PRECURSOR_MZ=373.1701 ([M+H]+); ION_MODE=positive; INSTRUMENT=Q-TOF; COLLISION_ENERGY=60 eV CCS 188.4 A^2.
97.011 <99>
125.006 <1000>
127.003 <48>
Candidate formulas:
C12H24N10S2 (+0.4 ppm), C27H20N2 (+0.5 ppm), C11H26ClFN8OS (+1.4 ppm), C13H23F3N4O5 (+2.1 ppm), C19H24N4O2S (+2.2 ppm); 83 CHNOPSFCl formulas within 10 ppm
What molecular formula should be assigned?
C19H24N4O2S
Please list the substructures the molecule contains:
amide; thiophene; pyrimidine
Which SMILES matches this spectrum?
CC(=O)N(Cc1cncnc1)C1CCCN(C(=O)c2ccc(C)s2)CC1
Name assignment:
N-[1-(5-methylthiophene-2-carbonyl)azepan-4-yl]-N-[(pyrimidin-5-yl)methyl]acetamide
